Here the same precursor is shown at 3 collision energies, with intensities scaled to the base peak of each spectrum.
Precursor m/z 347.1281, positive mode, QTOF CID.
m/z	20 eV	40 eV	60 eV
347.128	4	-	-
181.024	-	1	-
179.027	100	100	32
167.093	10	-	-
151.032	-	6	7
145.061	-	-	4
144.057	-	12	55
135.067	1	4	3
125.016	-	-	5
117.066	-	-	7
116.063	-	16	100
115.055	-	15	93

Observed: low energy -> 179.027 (C10H8ClO+) base peak; high energy -> 116.063 (C9H8+) base peak.
Q: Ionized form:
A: [M+H]+
Q: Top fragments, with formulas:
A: 179.027 C10H8ClO+; 167.093 C7H11N4O+; 116.063 C9H8+; 115.055 C9H7+
Q: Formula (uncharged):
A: C17H19ClN4O2
Q: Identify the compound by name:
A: 5-[(2S,4R)-1-[(6-chloro-2H-chromen-3-yl)methyl]-4-methoxypyrrolidin-2-yl]-1H-1,2,4-triazole
Q: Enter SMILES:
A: COC1CC(c2ncn[nH]2)N(CC2=Cc3cc(Cl)ccc3OC2)C1
